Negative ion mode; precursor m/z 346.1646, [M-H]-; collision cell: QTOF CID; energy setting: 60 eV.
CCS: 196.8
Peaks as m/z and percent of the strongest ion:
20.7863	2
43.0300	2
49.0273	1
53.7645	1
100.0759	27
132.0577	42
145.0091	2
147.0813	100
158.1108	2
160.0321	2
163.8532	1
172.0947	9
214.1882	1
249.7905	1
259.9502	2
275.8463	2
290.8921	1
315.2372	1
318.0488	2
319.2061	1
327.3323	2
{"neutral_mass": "347.1733", "precursor_ion": "C19H24NO5-", "fragments": "147.0813 C10H11O-, 132.0577 C9H8O-, 100.0759 C5H10NO-", "formula": "C19H25NO5", "rdbe": "8", "groups": "carboxylic acid, amide, benzene ring", "smiles": "O=C(O)CCN(C(=O)CC1CCOc2ccccc21)C1CCOCC1"}
